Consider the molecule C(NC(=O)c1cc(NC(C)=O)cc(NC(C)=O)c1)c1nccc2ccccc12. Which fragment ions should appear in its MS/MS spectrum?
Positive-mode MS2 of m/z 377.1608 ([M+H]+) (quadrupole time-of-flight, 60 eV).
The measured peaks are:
strong (>30%): 107.0607 108.0447 115.0545 149.0715 [C8H9N2O+] 150.0554 191.0819 [C10H11N2O2+]
medium (5-30%): 80.0495 109.0282 132.0447 [C8H6NO+] 142.0651 [C10H8N+] 148.0636 [C8H8N2O+]
